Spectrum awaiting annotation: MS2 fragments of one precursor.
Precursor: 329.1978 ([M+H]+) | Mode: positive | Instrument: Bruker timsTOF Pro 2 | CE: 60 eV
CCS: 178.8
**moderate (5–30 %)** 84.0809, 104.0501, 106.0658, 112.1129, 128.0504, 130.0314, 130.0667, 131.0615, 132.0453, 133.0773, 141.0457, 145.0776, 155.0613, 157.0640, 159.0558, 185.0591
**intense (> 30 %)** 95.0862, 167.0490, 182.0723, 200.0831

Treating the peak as [M+H]+ leaves a neutral of 329.1978 - 1.0073 = 328.1905 Da.
Formula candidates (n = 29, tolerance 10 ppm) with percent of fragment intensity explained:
C18H24N4O2 +1.8 ppm, 96%
C16H29N2O3P -3.2 ppm, 55%
C11H21FN10O +6.5 ppm, 55%
C13H22F2N8 -9.2 ppm, 59%
C15H25F5N2 -10.0 ppm, 54%
C18H24N4O2 explains m/z 200.0831 as C11H10N3O+, a fragment for which C13H22F2N8 has no subformula.
Highest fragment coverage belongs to C18H24N4O2, which deviates by +1.8 ppm and has RDBE 9.
Reading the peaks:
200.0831 C11H10N3O+, loss of C7H15NO
182.0723 C11H8N3+, loss of C7H17NO2
155.0613 C10H7N2+, loss of C8H18N2O2
106.0658 C7H8N+, loss of C11H17N3O2
95.0862 C7H11+, loss of C11H14N4O2
Substructure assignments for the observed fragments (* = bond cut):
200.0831 *C(=O)Nc1cn(C)nc1-c1ccccc1
155.0613 *c1cn(C)nc1-c1ccccc1
So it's CCC1(CO)CCCN1C(=O)Nc1cn(C)nc1-c1ccccc1, which fits C18H24N4O2.
